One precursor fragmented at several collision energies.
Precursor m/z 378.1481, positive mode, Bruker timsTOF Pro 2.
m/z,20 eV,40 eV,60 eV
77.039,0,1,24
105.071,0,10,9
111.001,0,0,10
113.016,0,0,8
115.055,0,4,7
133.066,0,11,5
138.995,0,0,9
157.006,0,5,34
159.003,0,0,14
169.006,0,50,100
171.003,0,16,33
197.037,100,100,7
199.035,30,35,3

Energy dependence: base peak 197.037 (C10H10ClO2+) at low CE -> 169.006 (C8H6ClO2+) at high CE.
Adduct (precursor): [M+H]+. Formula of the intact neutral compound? C20H24ClNO4. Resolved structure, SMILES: c1c(CNCCc2ccc(OC)c(OC)c2)cc2c(c1Cl)OCCCO2.
